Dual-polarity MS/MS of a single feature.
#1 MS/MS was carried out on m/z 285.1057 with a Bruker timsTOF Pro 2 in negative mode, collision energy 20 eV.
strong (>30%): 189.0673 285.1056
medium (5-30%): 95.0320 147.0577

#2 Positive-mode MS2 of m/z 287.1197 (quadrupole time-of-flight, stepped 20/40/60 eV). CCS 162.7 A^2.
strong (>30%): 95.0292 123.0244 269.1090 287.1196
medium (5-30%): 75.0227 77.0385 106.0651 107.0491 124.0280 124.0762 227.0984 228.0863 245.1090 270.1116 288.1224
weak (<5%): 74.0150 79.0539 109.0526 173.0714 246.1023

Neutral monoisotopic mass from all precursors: 286.1130 from 285.1057 as [M-H]-, 286.1124 from 287.1197 as [M+H]+.
Question: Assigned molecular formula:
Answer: C16H15FN2O2
Question: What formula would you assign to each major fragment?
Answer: from the [M+H]+ precursor, 269.1090 C16H14FN2O+, 245.1090 C14H14FN2O+, 123.0244 C7H4FO+, 95.0292 C6H4F+, 75.0227 C6H3+
Question: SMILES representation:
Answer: c1cc(NC(C)=O)c(C)c(NC(=O)c2ccccc2F)c1
